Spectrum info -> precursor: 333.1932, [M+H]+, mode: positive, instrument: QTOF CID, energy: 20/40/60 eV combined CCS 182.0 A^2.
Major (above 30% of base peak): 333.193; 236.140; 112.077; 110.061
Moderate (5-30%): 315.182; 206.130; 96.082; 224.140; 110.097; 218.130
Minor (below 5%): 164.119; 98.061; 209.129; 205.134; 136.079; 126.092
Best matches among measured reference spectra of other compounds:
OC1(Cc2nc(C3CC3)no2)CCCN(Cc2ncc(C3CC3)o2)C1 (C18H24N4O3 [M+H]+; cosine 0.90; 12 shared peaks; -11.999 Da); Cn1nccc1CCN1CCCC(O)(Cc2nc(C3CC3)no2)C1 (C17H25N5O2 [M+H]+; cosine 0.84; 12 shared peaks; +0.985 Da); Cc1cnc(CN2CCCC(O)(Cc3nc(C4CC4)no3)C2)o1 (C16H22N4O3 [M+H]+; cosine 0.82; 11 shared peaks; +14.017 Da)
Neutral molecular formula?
C17H24N4O3
Best-matching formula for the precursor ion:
C17H25N4O3+
SMILES:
C1CC1c1noc(CC2(O)CCCN(Cc3nc(C)c(C)o3)C2)n1
